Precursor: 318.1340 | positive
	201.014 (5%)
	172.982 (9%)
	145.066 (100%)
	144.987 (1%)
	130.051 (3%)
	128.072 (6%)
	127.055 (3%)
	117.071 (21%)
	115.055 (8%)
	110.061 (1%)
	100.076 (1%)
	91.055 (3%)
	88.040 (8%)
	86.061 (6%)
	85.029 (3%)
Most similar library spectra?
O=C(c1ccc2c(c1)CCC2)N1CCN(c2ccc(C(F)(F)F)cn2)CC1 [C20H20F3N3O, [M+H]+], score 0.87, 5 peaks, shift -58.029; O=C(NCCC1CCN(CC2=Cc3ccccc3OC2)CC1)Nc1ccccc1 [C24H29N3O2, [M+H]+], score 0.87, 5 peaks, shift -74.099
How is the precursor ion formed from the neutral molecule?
[M+H]+
What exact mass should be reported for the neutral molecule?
317.1263
Predicted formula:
C17H19NO5
What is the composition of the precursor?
C17H20NO5+
Functional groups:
carboxylic acid, amide, benzene ring, morpholine, furan
Annotated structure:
CC(C(=O)N1CCOC(CC(=O)O)C1)c1cc2ccccc2o1
Instrument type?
Bruker timsTOF Pro 2
CE:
40 eV
CCS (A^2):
174.7
